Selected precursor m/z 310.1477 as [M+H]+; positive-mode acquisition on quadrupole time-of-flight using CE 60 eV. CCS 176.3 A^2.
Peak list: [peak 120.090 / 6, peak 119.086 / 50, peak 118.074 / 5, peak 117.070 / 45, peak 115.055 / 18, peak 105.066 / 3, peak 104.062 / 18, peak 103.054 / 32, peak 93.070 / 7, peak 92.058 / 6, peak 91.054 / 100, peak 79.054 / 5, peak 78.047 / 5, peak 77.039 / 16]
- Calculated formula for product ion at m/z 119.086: C9H11+
- What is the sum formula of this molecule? C16H23NO3S
- Hydrogen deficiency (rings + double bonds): 6
- Structural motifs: amide, benzene ring
- Structure, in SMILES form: CCc1ccccc1CNC(=O)CS(=O)(=O)C1CCCC1
